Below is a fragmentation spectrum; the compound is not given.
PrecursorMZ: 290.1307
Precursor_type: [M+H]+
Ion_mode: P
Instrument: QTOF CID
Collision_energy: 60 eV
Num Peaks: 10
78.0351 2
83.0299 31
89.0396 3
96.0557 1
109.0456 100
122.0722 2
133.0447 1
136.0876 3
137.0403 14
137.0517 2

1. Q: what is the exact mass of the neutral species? 289.1227
2. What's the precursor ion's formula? C15H17FN3O2+
3. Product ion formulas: 137.0403 C8H6FO+, 109.0456 C7H6F+
4. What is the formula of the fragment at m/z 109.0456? C7H6F+
5. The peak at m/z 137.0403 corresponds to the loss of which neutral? C7H11N3O
6. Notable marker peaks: 109.0456 = fluorobenzyl
7. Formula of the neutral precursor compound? C15H16FN3O2
8. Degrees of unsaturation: 9
9. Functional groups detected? ester; benzene ring; aryl fluoride
10. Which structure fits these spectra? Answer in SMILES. Cc1ccc(C(=O)OCc2nnc(C)n2C2CC2)cc1F
